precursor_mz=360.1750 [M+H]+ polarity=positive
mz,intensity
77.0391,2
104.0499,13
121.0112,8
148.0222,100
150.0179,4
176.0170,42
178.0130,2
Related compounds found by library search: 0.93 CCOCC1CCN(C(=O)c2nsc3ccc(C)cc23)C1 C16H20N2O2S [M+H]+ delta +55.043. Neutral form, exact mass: 359.1667. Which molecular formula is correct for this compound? C19H25N3O2S. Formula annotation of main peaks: 176.0170 C9H6NOS+; 148.0222 C8H6NS+. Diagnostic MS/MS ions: 77.0391 = phenyl. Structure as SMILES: Cc1ccc2snc(C(=O)N3CCC(N4CCCOCC4)CC3)c2c1. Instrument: Bruker timsTOF Pro 2. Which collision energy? 60 eV. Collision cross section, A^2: 183.8.
